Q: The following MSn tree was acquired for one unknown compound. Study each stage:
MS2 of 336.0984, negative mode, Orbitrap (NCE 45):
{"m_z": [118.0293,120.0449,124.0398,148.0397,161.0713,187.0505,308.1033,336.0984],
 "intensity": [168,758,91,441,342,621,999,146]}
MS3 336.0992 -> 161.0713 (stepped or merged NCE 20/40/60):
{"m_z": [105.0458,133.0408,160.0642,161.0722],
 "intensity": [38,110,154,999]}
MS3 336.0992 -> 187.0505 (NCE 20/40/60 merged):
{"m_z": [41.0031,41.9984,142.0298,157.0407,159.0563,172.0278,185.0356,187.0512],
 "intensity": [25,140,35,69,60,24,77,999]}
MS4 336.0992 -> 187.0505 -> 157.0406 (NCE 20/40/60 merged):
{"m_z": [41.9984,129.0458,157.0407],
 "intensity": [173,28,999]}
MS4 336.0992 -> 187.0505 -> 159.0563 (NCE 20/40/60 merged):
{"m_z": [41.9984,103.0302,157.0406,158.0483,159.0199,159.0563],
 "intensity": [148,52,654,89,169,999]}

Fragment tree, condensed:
C18H14N3O4- -(C9H5NO3)-> C9H9N2O-
C18H14N3O4- -(C8H7NO2)-> C10H7N2O2- -(CH2O)-> C9H5N2O-
C18H14N3O4- -(C8H7NO2)-> C10H7N2O2- -(CO)-> C9H7N2O-
ADDUCT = [M-H]-
FORMULA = C18H15N3O4
SMILES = O=C1CCc2cc(NC(=O)c3ccc4c(c3)OCC(=O)N4)ccc2N1
